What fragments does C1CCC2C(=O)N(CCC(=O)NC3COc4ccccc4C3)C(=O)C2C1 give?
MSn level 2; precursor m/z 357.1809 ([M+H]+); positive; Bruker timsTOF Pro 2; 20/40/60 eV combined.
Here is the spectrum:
mz,intensity,formula
208.0975,100,C11H14NO3+
166.0868,41,C9H12NO2+
357.1811,41,C20H25N2O4+
154.0869,16,C8H12NO2+
133.0652,12,C9H9O+
105.0703,9,C8H9+
81.0699,8,C6H9+
180.1026,6,C10H14NO2+
95.0493,5,C6H7O+
150.0917,5,C9H12NO+
95.0854,4,C7H11+
204.1019,4,C12H14NO2+
Collision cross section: 191.6
